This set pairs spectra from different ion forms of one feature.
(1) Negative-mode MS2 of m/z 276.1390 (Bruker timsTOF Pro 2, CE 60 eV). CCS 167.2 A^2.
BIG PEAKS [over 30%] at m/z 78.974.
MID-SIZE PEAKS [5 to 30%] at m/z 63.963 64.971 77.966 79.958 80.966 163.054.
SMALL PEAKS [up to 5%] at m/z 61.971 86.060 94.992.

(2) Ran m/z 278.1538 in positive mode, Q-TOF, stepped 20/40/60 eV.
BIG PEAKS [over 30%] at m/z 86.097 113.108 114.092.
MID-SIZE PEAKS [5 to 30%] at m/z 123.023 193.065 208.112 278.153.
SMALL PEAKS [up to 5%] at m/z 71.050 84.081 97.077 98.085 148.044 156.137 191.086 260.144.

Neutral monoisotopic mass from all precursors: 277.1463 from 276.1390 as [M-H]-; 277.1465 from 278.1538 as [M+H]+.
Assigned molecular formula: C11H23N3O3S. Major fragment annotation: from the [M-H]- precursor, 163.054 C5H11N2O2S-, 79.958 O3S-, 78.974 HNO2S-, 77.966 NO2S-, 63.963 O2S-. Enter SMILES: CC(C)C(=O)NCCNS(=O)(=O)N1CCCCC1. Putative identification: 2-methyl-N-{2-[(piperidine-1-sulfonyl)amino]ethyl}propanamide.
